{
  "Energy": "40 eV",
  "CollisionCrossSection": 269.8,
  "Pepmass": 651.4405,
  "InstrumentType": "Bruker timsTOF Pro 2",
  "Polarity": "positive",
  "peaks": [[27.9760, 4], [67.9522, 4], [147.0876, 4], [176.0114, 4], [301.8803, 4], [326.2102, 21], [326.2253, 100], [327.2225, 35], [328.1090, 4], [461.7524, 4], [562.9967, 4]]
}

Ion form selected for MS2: [2M+H]+. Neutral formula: C20H27N3O. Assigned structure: N1(C(=O)CCc2c[nH]cn2)CCCCC1c1ccc(C(C)C)cc1.
